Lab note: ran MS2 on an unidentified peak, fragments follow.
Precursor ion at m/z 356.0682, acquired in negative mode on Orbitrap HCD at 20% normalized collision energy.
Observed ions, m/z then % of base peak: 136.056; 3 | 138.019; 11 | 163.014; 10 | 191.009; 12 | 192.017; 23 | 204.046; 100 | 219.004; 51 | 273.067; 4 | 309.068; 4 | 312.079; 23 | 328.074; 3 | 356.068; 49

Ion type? [M-H]-
Neutral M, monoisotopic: 357.0761
Write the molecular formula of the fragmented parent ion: C17H11FN3O5-
Formula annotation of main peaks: 312.079 C16H11FN3O3-; 219.004 C9H3N2O5-; 192.017 C8H4N2O4-
Composition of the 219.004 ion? C9H3N2O5-
Which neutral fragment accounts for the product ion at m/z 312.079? CO2
Provide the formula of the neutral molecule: C17H12FN3O5
What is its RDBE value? 13
What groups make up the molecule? amide, nitro, benzene ring, aryl fluoride
Putative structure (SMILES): O=C(Cn1c(=O)oc2cc([N+](=O)[O-])ccc21)N1CCc2ccc(F)cc21
